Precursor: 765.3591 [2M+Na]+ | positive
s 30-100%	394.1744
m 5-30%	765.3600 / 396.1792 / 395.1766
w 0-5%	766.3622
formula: C20H25N3O4
rdbe: 10
instrument: Bruker timsTOF Pro 2
collision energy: 20 eV
ccs: 267.4
